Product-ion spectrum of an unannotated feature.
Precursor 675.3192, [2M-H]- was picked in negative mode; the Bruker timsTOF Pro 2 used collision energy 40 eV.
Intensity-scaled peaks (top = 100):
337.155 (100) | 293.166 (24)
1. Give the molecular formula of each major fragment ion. 337.155 C20H21N2O3-, 293.166 C19H21N2O-
2. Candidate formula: C20H22N2O3
3. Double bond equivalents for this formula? 11
4. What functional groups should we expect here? carboxylic acid, amide, tertiary amine, benzene ring, pyrrolidine
5. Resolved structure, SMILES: CC1CN(Cc2ccccc2)CC1NC(=O)c1cccc(C(=O)O)c1
6. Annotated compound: 3-[(1-benzyl-4-methylpyrrolidin-3-yl)carbamoyl]benzoic acid
